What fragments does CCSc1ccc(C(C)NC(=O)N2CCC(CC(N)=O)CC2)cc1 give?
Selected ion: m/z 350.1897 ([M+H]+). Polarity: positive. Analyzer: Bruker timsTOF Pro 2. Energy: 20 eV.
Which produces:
+++ [> 30 %]: m/z 165.0740 [C10H13S+]
++ [5–30 %]: m/z 169.1009; 169.0969 [C8H13N2O2+]; 126.0914 [C7H12NO+]
+ [≤ 5 %]: m/z 273.1565; 152.0715 [C8H10NO2+]
CCS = 268.6
